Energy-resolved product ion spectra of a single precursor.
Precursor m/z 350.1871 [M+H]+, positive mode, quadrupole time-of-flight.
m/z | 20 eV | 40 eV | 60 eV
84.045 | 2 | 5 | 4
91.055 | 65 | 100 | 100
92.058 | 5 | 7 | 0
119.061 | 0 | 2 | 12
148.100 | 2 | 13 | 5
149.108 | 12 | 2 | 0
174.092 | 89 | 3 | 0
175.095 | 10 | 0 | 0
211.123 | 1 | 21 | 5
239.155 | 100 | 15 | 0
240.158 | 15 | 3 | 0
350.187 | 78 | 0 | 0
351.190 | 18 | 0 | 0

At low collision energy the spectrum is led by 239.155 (C16H19N2+); at high energy, 91.055 (C7H7+) takes over.
Formula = C21H23N3O2
Smiles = O=C1CCC(C(=O)N2CCCN(Cc3ccccc3)c3ccccc32)N1
